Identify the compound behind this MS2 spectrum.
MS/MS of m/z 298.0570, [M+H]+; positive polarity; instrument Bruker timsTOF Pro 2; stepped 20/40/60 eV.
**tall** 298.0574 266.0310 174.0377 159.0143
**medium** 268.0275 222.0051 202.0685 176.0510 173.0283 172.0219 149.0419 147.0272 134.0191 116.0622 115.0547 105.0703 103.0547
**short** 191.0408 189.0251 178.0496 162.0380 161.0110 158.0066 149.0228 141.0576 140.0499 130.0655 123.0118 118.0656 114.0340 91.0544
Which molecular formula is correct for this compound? C13H15NO3S2
Candidate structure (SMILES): COCCS(=O)(=O)c1nc(-c2ccc(C)cc2)cs1
